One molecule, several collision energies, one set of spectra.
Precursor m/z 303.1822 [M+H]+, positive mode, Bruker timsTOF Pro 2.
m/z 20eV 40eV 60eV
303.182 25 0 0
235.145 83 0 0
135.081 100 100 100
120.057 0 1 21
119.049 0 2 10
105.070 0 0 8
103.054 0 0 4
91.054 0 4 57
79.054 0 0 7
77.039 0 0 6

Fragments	235.145 C13H19N2O2+, 135.081 C9H11O+, 119.049 C8H7O+, 91.054 C7H7+
Formula	C16H22N4O2
Smiles	COc1ccc(CNC(=O)NCCCn2ccnc2)cc1C
Name	3-[3-(1H-imidazol-1-yl)propyl]-1-[(4-methoxy-3-methylphenyl)methyl]urea
